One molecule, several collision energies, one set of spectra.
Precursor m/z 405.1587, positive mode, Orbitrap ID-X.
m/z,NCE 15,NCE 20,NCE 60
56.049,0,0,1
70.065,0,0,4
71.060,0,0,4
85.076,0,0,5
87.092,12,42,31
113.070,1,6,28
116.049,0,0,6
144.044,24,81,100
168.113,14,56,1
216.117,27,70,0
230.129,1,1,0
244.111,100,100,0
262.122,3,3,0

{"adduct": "[M+H]+", "fragments": "244.111 C10H18N3O2S+; 216.117 C9H18N3OS+; 168.113 C8H14N3O+; 113.070 C5H9N2O+; 87.092 C4H11N2+", "formula": "C19H24N4O4S", "smiles": "CSCCC(NC(=O)N1CCN(C(=O)c2c[nH]c3ccccc23)CC1)C(=O)O"}
